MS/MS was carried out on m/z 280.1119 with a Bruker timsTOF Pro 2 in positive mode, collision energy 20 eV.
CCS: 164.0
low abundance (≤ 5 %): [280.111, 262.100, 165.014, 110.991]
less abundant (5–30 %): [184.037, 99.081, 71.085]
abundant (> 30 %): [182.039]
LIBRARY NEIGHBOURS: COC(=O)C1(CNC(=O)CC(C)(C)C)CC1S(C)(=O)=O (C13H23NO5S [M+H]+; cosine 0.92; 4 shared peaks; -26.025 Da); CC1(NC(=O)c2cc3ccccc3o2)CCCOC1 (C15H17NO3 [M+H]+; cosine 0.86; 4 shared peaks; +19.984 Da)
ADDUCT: [M+H]+
FORMULA: C13H17N3O2S
FRAGMENTS: 182.039 C7H8N3OS+, 99.081 C6H11O+, 71.085 C5H11+
SMILES: CC(C)(C)CC(=O)NCc1noc(-c2cccs2)n1
